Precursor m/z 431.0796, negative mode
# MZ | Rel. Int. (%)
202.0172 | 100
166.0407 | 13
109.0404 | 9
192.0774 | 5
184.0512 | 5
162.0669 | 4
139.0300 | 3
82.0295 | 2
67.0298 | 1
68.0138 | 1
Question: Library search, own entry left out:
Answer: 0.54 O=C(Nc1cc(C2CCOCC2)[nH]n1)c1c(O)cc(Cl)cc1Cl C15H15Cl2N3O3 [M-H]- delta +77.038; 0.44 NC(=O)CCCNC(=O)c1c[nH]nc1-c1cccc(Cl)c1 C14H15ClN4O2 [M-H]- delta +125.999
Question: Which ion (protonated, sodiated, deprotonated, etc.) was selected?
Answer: [M+Cl]-
Question: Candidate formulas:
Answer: C19H17ClN6O2 (+0.1 ppm), C16H17F5N2O4 (-1.6 ppm), C10H26Cl2N6O4S (-2.9 ppm), C18H21ClN2O6 (+3.5 ppm), C19H19F3N2O2S (-4.4 ppm); 92 CHNOPSFCl formulas within 5 ppm
Question: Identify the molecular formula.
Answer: C19H17ClN6O2
Question: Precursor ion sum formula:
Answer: C19H17Cl2N6O2-
Question: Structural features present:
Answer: amide, ketone, nitrile, benzene ring, pyrazole, aryl chloride
Question: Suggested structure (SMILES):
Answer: CC(=O)c1cc(C(=O)NC(C)Cn2ccc(-c3ccc(C#N)c(Cl)c3)n2)[nH]n1
Question: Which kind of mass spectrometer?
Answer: Orbitrap ID-X
Question: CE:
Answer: NCE 60%
